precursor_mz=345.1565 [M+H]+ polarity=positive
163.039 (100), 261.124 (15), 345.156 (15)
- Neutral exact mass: 344.1485
- Elemental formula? C17H20N4O4
- Suggested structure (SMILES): Cc1nc(CN2CCN(C(=O)c3ccc4c(c3)OCCO4)CC2)no1
- Which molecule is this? 1-(2,3-dihydro-1,4-benzodioxine-6-carbonyl)-4-[(5-methyl-1,2,4-oxadiazol-3-yl)methyl]piperazine
- MS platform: Bruker timsTOF Pro 2
- CE: 20 eV
- Collision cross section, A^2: 187.5
